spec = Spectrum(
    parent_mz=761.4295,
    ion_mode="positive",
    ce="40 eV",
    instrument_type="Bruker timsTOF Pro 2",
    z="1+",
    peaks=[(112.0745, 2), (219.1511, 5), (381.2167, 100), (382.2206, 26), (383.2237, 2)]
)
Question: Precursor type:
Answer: [2M+H]+
Question: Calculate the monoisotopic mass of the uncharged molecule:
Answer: 380.2100
Question: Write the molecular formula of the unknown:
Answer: C23H28N2O3
Question: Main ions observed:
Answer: 381.2167 C23H29N2O3+, 219.1511 C13H19N2O+
Question: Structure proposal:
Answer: CCOc1ccc(CC(=O)N2CCC(C(=O)NCc3ccccc3)CC2)cc1
